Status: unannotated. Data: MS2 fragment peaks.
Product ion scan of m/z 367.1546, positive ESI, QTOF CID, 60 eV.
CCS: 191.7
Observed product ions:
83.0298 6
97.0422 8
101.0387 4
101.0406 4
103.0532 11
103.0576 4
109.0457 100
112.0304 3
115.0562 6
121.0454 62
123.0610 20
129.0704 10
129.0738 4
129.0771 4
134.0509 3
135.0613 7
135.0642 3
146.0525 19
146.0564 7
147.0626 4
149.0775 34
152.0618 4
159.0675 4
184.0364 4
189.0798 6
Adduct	[M+Na]+
Diagnostic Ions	109.0457 = fluorobenzyl
Formula	C18H21FN4O2
Groups	lactam; benzene ring; aryl fluoride
Smiles	Fc1ccc(C2(n3cc(CN4CCCC4=O)nn3)CCOCC2)cc1
